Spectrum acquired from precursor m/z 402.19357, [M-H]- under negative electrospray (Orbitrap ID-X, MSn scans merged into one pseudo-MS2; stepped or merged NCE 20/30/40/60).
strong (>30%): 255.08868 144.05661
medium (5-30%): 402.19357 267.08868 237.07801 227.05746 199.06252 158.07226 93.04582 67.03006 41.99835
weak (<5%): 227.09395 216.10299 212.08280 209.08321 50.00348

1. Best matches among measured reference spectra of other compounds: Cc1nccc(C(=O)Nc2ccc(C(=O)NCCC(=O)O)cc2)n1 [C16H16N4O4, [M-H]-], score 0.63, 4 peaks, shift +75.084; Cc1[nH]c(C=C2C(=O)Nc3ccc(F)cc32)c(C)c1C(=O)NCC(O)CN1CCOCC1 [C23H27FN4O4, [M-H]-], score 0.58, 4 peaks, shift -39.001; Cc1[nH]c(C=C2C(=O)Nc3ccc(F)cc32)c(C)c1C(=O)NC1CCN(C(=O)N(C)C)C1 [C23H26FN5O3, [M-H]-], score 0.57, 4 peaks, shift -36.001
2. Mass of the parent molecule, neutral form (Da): 403.2008
3. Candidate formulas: C23H25N5O2 (+0.1 ppm), C15H35ClFN5S2 (+0.5 ppm), C15H27ClFN9O (-0.7 ppm), C20H31F2NO3S (+3.9 ppm), C17H36Cl2FN3S (+4.3 ppm); 41 CHNOPSFCl formulas within 5 ppm
4. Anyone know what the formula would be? C23H25N5O2
5. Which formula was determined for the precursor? C23H24N5O2-
6. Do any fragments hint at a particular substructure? 41.99835 = cyanate
7. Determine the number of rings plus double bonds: 14
8. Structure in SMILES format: O=C(NCc1ccnc(-n2ccnc2)c1)C1CC(=O)N(c2c(C)cc(C)cc2C)C1
